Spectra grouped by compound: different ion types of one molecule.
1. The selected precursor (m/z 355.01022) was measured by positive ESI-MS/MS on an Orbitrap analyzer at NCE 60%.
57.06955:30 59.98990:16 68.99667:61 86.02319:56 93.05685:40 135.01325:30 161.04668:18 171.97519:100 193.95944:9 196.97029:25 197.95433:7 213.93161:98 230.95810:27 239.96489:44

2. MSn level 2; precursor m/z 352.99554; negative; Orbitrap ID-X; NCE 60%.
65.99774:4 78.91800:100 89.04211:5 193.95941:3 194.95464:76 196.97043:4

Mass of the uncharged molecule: 354.0029 from 355.01022 as [M+H]+, 354.0028 from 352.99554 as [M-H]-.
- Formula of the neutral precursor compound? C14H15BrN2O2S
- Which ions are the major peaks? from the [M-H]- precursor, 89.04211 C4H9S-, 78.91800 Br-
- Propose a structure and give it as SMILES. CC(C)CSc1nc(O)cc(=O)n1-c1ccc(Br)cc1
